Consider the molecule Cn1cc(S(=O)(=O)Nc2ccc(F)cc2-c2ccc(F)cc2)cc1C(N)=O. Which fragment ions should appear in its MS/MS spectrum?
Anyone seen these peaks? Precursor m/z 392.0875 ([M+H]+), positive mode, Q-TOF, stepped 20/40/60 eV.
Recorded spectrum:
Dominant, 30-100% | 139.051 / 187.018 / 204.062 [C12H8F2N+] / 205.070
Intermediate, 5-30% | 78.034 [C5H4N+] / 185.064
Minor, 0-5% | 123.056 / 203.054
